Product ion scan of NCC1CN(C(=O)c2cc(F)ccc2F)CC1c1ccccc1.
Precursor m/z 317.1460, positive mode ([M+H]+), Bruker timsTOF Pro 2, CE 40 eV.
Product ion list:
strong (>30%): 141.0153 [C7H3F2O+]
medium (5-30%): 113.0202 [C6H3F2+] 131.0861 [C10H11+] 91.0550
weak (<5%): 128.0625 [C10H8+] 143.0862
